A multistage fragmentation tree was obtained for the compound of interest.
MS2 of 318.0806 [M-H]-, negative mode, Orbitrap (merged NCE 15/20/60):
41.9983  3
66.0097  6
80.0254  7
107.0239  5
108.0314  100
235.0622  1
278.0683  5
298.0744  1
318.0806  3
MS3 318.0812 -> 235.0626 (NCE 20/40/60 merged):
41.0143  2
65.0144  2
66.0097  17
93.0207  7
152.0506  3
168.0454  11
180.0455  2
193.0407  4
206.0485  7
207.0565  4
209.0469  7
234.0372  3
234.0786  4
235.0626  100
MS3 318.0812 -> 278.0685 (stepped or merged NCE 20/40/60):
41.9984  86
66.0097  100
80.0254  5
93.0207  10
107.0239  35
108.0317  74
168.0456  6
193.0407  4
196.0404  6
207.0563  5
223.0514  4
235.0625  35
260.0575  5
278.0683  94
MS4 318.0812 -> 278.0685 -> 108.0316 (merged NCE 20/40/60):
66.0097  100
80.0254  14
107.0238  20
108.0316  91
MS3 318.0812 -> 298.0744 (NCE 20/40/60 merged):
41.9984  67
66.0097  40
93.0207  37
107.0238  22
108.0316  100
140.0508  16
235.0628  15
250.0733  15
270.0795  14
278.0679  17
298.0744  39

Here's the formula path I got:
C14H10F2N5O2- -(CH3F2NO)-> C13H7N4O-
C14H10F2N5O2- -(F2H2)-> C14H8N5O2- -(C11H6O2)-> C3H2N5-
C14H10F2N5O2- -(FH)-> C14H9FN5O2-
- Write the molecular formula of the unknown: C14H11F2N5O2
- Putative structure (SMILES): FC(F)C1Oc2ccccc2CC1c1nc(-c2ncn[nH]2)no1
